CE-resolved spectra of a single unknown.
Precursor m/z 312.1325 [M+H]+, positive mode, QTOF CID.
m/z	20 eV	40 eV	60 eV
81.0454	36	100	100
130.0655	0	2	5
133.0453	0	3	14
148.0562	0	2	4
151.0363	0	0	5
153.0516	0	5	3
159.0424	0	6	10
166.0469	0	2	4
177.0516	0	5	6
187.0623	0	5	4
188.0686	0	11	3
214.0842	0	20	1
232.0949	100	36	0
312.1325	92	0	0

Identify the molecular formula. C15H16F3N3O. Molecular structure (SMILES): FC(F)(F)c1ccc(C2CN(Cc3c[nH]cn3)CCO2)cc1.
